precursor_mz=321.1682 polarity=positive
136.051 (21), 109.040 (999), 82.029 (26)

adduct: [M+H]+
candidate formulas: C11H21FN6O4 (+0.3 ppm), C14H20N6O3 (+3.9 ppm), C18H24O5 (-4.5 ppm), C19H28S2 (-7.2 ppm), C14H23ClF2N4 (+9.3 ppm); 31 CHNOPSFCl formulas within 10 ppm
formula: C14H20N6O3
precursor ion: C14H21N6O3+
smiles: CCn1c(C2CC(OC)CN2C(=O)c2cnn(C)c2)n[nH]c1=O
instrument: Bruker timsTOF Pro 2
collision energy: 60 eV
